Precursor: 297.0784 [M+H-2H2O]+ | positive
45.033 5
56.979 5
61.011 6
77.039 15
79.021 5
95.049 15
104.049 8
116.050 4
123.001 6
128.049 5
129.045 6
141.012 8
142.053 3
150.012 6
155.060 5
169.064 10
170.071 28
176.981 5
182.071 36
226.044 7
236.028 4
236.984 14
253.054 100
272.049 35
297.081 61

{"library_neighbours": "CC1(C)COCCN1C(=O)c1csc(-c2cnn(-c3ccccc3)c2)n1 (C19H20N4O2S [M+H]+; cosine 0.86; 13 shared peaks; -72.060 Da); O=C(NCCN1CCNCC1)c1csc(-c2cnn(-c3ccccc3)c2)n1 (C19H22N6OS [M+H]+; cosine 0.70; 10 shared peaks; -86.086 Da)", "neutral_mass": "332.0928", "formula": "C17H17ClN2O3", "fragments": "129.045 C8H5N2+, 104.049 C7H6N+, 77.039 C6H5+", "diagnostic_ions": "77.039 = phenyl", "smiles": "O(c1cc(C(=O)Nc2cc(Cl)ccc2C)ccn1)C1CCOC1", "instrument": "Orbitrap ID-X, MSn scans merged into one pseudo-MS2", "collision_energy": "stepped or merged NCE 20/40/45/60"}
